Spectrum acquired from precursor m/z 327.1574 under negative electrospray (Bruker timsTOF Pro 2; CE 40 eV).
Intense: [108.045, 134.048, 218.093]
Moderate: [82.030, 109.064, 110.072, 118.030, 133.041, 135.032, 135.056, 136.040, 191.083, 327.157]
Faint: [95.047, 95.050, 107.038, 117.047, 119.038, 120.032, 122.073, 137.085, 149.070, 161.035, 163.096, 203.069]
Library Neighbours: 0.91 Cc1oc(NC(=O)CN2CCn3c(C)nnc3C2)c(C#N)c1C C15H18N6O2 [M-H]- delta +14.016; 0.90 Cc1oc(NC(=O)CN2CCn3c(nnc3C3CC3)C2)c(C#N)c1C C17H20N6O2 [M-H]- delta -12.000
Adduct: [M-H]-
Formula: C16H20N6O2
Smiles: CCc1nnc2n1CCN(CC(=O)Nc1oc(C)c(C)c1C#N)C2
